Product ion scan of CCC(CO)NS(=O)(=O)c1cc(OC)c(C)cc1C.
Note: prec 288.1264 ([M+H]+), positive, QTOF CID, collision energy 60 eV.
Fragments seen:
strong (>30%): 77.039 [C6H5+] 91.055 [C7H7+]
medium (5-30%): 79.055 103.055 [C8H7+] 105.071 [C8H9+] 119.051 [C8H7O+] 120.057 [C8H8O+] 121.066 [C8H9O+] 135.081 [C9H11O+]
weak (<5%): 93.071 [C7H9+] 102.047 [C8H6+] 136.091
Ion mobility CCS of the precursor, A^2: 163.2
